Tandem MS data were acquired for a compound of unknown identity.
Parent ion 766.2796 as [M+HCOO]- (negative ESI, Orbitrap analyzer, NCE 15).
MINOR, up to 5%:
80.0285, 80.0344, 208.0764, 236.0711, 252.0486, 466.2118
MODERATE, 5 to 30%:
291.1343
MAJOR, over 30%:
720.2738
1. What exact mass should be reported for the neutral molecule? 721.2822
2. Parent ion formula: C42H44N3O9S-
3. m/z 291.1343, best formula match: C15H19N2O4-
4. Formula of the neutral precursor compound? C41H43N3O7S
5. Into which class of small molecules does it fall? Organoheterocyclic compounds > Azoles > Oxazoles
6. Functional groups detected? amide, alcohol, thioether, benzene ring
7. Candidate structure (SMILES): O=C(CCCCCCC(=O)Nc1ccc(C2OC(CSc3nc(-c4ccccc4)c(-c4ccccc4)o3)CC(c3ccc(CO)cc3)O2)cc1)NO
8. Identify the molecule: Tubacin
